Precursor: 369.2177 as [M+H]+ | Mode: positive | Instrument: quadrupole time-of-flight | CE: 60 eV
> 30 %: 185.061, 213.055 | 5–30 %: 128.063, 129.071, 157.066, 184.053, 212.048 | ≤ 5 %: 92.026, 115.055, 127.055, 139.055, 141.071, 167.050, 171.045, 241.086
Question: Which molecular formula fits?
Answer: C22H28N2O3
Question: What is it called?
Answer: ({1-[2-(2-ethoxyphenoxy)benzoyl]piperidin-3-yl}methyl)(methyl)amine
Question: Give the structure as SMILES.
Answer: CCOc1ccccc1Oc1ccccc1C(=O)N1CCCC(CNC)C1
